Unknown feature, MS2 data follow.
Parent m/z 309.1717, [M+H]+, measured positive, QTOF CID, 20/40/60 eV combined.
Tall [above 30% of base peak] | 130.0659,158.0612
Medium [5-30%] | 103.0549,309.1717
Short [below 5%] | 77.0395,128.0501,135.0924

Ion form [M+H]+; neutral M computed as 309.1717 - 1.0073 = 308.1644.
Against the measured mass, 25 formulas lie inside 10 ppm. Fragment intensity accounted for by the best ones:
C15H21FN4O2 -1.4 ppm, 98%
C18H20N4O +2.3 ppm, 98%
C16H25N2O2P -3.1 ppm, 100%
Parsimony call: C18H20N4O (+2.3 ppm, RDBE 11) beats C16H25N2O2P, which covers the fragments equally but needs more heteroatom kinds.
Observed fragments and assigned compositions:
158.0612 C10H8NO+, loss of C8H13N3
135.0924 C8H11N2+, loss of C10H10N2O
130.0659 C9H8N+, loss of C9H13N3O
77.0395 C6H5+, loss of C12H16N4O; phenyl
These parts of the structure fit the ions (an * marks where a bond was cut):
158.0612 *C(=O)c1cccc2c1ccn2C
135.0924 *CCCC(*)c1ccnn1C
130.0659 *c1cccc2c1ccn2C
Identified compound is 1-methyl-4-[2-(1-methyl-1H-pyrazol-5-yl)pyrrolidine-1-carbonyl]-1H-indole; C18H20N4O; Cn1nccc1C1CCCN1C(=O)c1cccc2c1ccn2C
